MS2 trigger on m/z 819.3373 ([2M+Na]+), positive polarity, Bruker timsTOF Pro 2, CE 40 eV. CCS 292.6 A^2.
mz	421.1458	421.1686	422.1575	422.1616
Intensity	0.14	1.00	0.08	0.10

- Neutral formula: C21H23FN4O3
- Total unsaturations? 12
